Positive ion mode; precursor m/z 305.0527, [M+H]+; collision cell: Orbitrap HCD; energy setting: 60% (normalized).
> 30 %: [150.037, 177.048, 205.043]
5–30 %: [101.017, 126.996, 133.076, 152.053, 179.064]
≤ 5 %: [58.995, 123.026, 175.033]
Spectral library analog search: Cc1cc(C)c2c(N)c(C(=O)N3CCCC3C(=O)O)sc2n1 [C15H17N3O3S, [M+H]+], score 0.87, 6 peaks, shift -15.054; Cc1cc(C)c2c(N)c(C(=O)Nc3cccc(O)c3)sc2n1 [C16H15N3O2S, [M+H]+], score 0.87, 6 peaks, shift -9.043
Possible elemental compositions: C13H12N4OS2 (+0.6 ppm), C15H7F3N2O2 (-1.8 ppm), C6H9F4N6O2P (-2.1 ppm), C11H13ClN2O6 (-2.6 ppm); 41 CHNOPSFCl formulas within 5 ppm
Which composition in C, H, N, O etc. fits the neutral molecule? C13H12N4OS2
Q: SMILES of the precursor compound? Cc1cc(C)c2c(N)c(C(=O)Nc3nccs3)sc2n1
